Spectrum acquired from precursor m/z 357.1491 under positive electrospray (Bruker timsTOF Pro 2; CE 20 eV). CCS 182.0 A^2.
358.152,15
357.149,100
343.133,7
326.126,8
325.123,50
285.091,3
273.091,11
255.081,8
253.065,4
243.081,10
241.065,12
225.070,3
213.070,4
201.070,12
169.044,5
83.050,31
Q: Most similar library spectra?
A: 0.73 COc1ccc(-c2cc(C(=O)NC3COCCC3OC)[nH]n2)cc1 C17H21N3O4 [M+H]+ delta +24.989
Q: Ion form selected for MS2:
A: [M+H]+
Q: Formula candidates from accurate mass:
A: C12H23F2N4O4P (-1.9 ppm), C16H24N2O5S (+3.5 ppm), C21H24O3S (-7.8 ppm); 76 CHNOPSFCl formulas within 10 ppm
Q: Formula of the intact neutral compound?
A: C16H24N2O5S
Q: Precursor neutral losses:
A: CH4O (methanol) to 325.123
Q: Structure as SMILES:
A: COC(=O)c1nc(NC(=O)CCOC2CCOCC2)sc1C(C)C
